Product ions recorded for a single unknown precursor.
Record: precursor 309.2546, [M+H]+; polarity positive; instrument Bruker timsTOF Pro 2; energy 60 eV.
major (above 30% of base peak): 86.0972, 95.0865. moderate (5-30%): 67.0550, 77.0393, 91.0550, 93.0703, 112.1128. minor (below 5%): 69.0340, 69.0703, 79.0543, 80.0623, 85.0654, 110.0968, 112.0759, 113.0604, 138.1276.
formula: C18H32N2O2
groups: amide; tertiary amine; piperidine
smiles: CC1OCCC1C(=O)NCC1(N2CCCCC2)CCCCC1
name: 2-methyl-N-{[1-(piperidin-1-yl)cyclohexyl]methyl}oxolane-3-carboxamide
